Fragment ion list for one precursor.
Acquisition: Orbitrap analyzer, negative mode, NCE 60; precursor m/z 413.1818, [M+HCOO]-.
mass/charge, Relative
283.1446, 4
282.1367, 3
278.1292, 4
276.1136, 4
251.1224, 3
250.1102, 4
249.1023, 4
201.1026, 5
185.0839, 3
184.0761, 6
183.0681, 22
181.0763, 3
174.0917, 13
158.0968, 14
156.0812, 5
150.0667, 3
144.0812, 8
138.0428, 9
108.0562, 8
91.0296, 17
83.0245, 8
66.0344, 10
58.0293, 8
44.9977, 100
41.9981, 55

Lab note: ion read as [M+HCOO]-, so M = 413.1818 - 44.9982 = 368.1836 Da.
Neutral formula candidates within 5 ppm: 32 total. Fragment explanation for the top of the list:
C14H25N8O2P -0.6 ppm, 99%
C13H21FN10O2 +0.8 ppm, 99%
C20H24N4O3 -3.4 ppm, 99%
C16H20N10O +3.9 ppm, 99%
Product-ion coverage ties C20H24N4O3 with C16H20N10O; formula assigned as C20H24N4O3 (-3.4 ppm, RDBE 11).
Working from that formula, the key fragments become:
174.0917 C11H12NO-, loss of C10H13N3O4
158.0968 C11H12N-, loss of C10H13N3O5
91.0296 C5H3N2-, loss of C16H22N2O5
66.0344 C4H4N-, loss of C17H21N3O5
41.9981 CNO-, loss of C20H25N3O4; cyanate
Formula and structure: C20H24N4O3; Cc1nnc(C2CC(OC)CN2C(=O)Cc2c[nH]c3c(CC)cccc23)o1
